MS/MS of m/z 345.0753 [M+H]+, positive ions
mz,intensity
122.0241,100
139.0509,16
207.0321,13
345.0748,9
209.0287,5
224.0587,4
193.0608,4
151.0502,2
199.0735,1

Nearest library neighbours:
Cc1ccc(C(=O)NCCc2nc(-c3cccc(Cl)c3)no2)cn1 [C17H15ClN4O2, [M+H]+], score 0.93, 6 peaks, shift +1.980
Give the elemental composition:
C16H13ClN4O3
Q: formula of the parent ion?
C16H14ClN4O3+
Give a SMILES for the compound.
O=C(NCCc1nc(-c2cccc(Cl)c2)no1)c1ccc(O)nc1
MS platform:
Bruker timsTOF Pro 2
Energy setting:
20 eV
CCS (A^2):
179.9
